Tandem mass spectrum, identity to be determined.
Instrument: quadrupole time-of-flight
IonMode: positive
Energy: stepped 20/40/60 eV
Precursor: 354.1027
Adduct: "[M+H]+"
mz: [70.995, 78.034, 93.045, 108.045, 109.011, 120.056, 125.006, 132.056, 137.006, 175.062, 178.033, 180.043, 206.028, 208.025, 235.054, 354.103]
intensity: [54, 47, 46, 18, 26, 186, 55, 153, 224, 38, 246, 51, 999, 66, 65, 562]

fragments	206.028 C10H8NO2S+; 178.033 C9H8NOS+; 120.056 C6H6N3+
formula	C17H15N5O2S
rdbe	13
smiles	Cc1ccc(-c2nc(C)c(C(=O)NCc3nnc4ccccn34)s2)o1
